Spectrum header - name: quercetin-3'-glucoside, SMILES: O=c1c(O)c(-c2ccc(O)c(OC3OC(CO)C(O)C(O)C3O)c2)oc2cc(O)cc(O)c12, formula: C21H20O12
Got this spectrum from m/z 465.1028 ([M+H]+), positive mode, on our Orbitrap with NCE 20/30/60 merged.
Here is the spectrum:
57.033 = 3 | 69.033 = 3 | 73.028 = 5 | 85.028 = 10
97.028 = 3 | 127.039 = 3 | 137.023 = 4 | 145.049 = 3
153.018 = 9 | 165.018 = 3 | 229.050 = 5 | 244.037 = 3
257.045 = 3 | 290.042 = 4 | 301.035 = 4 | 303.050 = 59
317.030 = 5 | 318.038 = 60 | 333.061 = 100 | 465.103 = 26
